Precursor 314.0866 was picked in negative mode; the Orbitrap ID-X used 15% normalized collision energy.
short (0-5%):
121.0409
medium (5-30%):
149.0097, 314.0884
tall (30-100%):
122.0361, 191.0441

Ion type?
[M-H]-
Formula:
C12H12F3N5O2
Peak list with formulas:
191.0441 C7H6F3N2O-, 122.0361 C5H4N3O-
Identify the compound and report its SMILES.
n1(C(C)C(=O)Nc2cc(C)[nH]n2)nc(C(F)(F)F)ccc1=O
